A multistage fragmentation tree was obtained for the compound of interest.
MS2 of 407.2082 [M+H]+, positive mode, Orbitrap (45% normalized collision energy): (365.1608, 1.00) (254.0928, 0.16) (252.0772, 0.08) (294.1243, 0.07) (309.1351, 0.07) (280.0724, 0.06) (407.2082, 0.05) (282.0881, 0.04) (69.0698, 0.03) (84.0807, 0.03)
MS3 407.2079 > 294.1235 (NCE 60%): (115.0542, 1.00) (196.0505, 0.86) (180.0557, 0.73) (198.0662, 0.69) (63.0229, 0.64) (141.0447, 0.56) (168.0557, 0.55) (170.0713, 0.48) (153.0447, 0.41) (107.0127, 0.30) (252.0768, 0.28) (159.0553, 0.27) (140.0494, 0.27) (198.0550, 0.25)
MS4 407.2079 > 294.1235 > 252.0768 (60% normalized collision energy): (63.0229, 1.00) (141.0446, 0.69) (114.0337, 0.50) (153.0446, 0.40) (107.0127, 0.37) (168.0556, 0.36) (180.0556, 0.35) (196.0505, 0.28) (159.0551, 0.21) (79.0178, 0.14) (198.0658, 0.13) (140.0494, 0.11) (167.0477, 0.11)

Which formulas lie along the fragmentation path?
C23H27N4O3+ -(C6H11NO)-> C17H16N3O2+ -(C3H6)-> C14H10N3O2+
Formula: C23H26N4O3
Smiles: CC1CCN(C(=O)c2cc(-c3ccc4c(c3)OCCO4)nc3c2cnn3C(C)C)C1
